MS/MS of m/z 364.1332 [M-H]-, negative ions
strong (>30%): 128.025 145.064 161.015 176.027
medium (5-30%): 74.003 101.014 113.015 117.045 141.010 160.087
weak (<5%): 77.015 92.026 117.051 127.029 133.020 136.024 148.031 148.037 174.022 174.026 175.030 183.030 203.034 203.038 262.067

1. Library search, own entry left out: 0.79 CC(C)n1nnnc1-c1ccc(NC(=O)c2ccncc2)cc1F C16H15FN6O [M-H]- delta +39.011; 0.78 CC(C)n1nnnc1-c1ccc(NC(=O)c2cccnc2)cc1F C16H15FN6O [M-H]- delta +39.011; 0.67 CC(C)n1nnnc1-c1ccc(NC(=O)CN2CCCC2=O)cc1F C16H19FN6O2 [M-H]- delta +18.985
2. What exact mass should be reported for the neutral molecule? 365.1400
3. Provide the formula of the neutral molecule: C18H16FN7O
4. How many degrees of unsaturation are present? 14
5. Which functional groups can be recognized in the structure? amide, benzene ring, pyridine, pyrazole, aryl fluoride
6. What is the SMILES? Cc1cc(C(=O)Nc2ccc(-n3cncn3)c(F)c2)c2c(C)nn(C)c2n1
7. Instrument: Bruker timsTOF Pro 2
8. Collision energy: 60 eV
9. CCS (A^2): 191.3
